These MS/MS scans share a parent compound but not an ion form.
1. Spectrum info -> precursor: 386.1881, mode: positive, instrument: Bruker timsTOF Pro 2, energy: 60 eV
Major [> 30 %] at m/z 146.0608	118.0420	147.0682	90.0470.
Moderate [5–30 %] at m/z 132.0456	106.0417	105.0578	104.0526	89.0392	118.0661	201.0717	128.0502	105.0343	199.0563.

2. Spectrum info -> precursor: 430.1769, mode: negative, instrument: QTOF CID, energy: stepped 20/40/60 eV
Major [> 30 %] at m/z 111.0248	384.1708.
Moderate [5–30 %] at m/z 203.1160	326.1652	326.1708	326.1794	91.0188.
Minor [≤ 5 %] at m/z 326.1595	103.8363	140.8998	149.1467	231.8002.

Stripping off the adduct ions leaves 385.1808 from 386.1881 as [M+H]+, 385.1787 from 430.1769 as [M+HCOO]-.
Q: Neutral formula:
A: C21H24FN3O3
Q: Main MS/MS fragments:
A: from the [M+HCOO]- precursor, 384.1708 C21H23FN3O3-; 111.0248 C6H4FO-; 91.0188 C6H3O-
Q: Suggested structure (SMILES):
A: CN1CCN(C(=O)c2ccc(CNC(=O)COc3ccc(F)cc3)cc2)CC1
